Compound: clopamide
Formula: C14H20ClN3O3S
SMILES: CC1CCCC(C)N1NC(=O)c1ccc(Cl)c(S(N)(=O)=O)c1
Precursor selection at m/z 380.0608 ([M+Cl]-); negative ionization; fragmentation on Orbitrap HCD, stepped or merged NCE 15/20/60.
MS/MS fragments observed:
{"peakList": [[344.083, 100, "C14H19ClN3O3S-"], [77.965, 37, "NO2S-"], [167.000, 12, "C7H4ClN2O-"], [188.964, 10], [380.059, 10], [41.998, 8, "CNO-"], [131.024, 6, "C7H3N2O-"], [79.980, 4, "H2NO2S-"], [132.032, 4, "C7H4N2O-"], [152.988, 3], [105.021, 3], [194.986, 3], [168.008, 3], [126.010, 2], [189.972, 2, "C6H5ClNO2S-"]]}
